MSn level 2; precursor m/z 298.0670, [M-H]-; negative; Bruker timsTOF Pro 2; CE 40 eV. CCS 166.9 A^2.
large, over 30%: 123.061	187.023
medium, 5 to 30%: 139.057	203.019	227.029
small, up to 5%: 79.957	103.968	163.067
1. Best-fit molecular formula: C12H14FN3O3S
2. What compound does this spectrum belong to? N-(4-ethyl-1,2,5-oxadiazol-3-yl)-4-fluoro-3,5-dimethylbenzene-1-sulfonamide
3. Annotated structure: CCc1nonc1NS(=O)(=O)c1cc(C)c(F)c(C)c1
